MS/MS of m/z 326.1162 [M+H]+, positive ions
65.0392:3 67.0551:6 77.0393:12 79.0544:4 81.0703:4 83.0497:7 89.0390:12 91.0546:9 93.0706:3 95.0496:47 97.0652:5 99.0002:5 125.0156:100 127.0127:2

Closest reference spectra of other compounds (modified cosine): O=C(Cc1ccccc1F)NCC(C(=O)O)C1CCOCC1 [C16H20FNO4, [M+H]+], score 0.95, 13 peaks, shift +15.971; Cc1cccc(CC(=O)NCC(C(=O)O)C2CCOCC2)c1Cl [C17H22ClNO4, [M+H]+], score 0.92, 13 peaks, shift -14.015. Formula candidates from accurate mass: C16H20ClNO4 (+2.6 ppm), C15H15N7S (-6.3 ppm), C17H18F3NS (-7.0 ppm), C12H24NO5PS (-7.2 ppm); 54 CHNOPSFCl formulas within 10 ppm. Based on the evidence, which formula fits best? C16H20ClNO4. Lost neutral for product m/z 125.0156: C9H15NO4. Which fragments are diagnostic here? 125.0156 = chlorobenzyl, 91.0546 = benzyl/tropylium, 77.0393 = phenyl. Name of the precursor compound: 3-[2-(2-chlorophenyl)acetamido]-2-(oxan-4-yl)propanoic acid. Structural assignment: O=C(Cc1ccccc1Cl)NCC(C(=O)O)C1CCOCC1. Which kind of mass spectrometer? Bruker timsTOF Pro 2. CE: 60 eV. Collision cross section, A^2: 171.3.
